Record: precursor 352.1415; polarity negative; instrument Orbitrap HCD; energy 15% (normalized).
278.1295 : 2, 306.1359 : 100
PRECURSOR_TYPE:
[M+HCOO]-
Monoisotopic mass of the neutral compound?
307.1433
Which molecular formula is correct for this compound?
C17H17N5O
Note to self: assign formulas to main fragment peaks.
306.1359 C17H16N5O-
Structural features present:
amide, benzene ring
Annotated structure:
c1(C(C)C)ccc(NC(=O)c2cccc(-n3cnnn3)c2)cc1
